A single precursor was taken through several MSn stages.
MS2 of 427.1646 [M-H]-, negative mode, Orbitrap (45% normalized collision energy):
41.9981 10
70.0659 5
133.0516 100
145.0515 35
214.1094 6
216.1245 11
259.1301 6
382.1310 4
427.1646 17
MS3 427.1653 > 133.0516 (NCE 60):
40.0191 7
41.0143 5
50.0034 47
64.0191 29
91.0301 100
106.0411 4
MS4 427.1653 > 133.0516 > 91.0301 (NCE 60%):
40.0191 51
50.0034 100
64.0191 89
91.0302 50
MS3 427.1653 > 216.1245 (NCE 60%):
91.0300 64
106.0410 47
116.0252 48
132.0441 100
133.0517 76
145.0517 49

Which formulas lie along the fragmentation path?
C21H24ClN6O2- -(C15H19ClN2O2)-> C6H5N4- -(CH2N2)-> C5H3N2-
C21H24ClN6O2- -(C10H10ClNO2)-> C11H14N5-
Formula:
C21H25ClN6O2
Annotation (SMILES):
NC1(C(=O)NC(CCO)c2ccc(Cl)cc2)CCN(c2ncnc3[nH]ccc23)CC1
What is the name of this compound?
capivasertib
